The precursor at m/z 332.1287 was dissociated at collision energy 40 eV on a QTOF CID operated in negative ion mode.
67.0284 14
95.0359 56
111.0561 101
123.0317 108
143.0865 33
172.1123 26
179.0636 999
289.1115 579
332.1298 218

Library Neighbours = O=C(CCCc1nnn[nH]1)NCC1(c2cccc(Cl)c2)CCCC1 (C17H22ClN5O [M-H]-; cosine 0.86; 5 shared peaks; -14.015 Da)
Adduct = [M-H]-
Formula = C16H20ClN5O
Precursor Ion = C16H19ClN5O-
Rdbe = 9
Smiles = O=C(CCc1nn[nH]n1)NCC1(c2cccc(Cl)c2)CCCC1
